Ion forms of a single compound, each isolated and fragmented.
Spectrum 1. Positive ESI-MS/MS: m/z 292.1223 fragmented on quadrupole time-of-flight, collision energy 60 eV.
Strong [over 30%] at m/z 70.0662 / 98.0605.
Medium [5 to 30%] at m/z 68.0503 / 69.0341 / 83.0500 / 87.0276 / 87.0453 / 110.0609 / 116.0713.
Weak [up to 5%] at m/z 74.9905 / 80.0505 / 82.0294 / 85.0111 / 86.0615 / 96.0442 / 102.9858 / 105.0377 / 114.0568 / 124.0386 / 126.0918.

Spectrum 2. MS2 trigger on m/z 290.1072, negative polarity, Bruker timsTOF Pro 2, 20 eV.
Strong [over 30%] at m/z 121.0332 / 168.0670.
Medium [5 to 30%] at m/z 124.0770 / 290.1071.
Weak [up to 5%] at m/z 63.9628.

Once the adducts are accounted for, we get 291.1150 from 292.1223 as [M+H]+, 291.1145 from 290.1072 as [M-H]-.
Question: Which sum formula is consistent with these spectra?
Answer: C12H21NO5S
Question: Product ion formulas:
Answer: from the [M-H]- precursor, 168.0670 C8H10NO3-, 124.0770 C7H10NO-, 121.0332 C4H9O2S-
Question: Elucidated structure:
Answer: C(CS(=O)(=O)CC(C)C)C(=O)N1CCC(C(=O)O)C1
